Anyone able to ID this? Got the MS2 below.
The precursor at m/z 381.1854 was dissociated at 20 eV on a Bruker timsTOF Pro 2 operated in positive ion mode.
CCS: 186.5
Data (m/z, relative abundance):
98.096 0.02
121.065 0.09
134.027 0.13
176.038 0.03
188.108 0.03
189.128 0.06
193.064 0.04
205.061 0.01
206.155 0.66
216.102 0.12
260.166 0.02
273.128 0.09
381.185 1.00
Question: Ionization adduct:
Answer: [M+H]+
Question: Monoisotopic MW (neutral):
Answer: 380.1770
Question: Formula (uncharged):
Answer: C19H28N2O4S
Question: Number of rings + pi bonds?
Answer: 7
Question: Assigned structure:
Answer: COc1ccc(C2CCCCCN2C(=O)CCN2CCCS2(=O)=O)cc1
Question: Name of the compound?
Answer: 2-{3-[2-(4-methoxyphenyl)azepan-1-yl]-3-oxopropyl}-1lambda6,2-thiazolidine-1,1-dione
